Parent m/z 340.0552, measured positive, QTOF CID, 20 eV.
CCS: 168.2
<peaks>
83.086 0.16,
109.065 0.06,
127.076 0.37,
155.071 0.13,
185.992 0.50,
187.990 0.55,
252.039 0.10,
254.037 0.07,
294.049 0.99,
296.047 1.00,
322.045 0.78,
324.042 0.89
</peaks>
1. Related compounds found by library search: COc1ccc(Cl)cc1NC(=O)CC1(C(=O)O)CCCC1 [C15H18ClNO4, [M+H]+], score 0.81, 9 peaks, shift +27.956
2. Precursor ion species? [M+H]+
3. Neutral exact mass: 339.0470
4. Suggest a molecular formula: C15H18BrNO3
5. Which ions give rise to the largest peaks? 322.045 C15H17BrNO2+, 294.049 C14H17BrNO+, 185.992 C7H9BrN+
6. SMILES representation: Cc1ccc(NC(=O)CC2(C(=O)O)CCCC2)c(Br)c1
